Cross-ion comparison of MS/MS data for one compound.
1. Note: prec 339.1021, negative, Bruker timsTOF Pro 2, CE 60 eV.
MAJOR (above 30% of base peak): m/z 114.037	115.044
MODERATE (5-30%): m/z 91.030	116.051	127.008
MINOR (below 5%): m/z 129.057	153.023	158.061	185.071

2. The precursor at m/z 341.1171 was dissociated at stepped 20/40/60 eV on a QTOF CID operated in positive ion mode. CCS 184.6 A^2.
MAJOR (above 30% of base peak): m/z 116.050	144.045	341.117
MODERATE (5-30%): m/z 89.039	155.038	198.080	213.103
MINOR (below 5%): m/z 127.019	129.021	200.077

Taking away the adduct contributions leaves 340.1094 from 339.1021 as [M-H]-, 340.1098 from 341.1171 as [M+H]+.
formula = C18H17ClN4O
fragments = from the [M+H]+ precursor, 213.103 C13H13N2O+; 198.080 C9H13ClN3+; 155.038 C7H8ClN2+; 144.045 C9H6NO+; 116.050 C8H6N+
smiles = O=C(c1ccc2cc[nH]c2c1)N1CCN(c2ccncc2Cl)CC1
